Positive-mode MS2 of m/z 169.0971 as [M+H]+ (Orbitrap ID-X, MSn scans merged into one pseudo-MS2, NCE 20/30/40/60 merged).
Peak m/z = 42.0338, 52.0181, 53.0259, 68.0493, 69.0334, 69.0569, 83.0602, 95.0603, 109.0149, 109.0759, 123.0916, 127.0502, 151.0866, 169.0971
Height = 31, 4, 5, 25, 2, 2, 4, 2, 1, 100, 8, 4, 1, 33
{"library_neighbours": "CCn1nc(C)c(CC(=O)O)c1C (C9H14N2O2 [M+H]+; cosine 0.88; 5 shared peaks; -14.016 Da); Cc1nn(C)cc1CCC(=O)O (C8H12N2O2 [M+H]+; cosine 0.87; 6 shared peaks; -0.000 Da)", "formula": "C8H12N2O2", "smiles": "Cc1n[nH]c(C)c1CCC(=O)O"}
